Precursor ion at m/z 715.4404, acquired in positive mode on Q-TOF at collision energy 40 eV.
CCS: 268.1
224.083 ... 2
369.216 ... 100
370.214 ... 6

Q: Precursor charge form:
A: [2M+Na]+
Q: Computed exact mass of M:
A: 346.2256
Q: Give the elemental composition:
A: C20H30N2O3
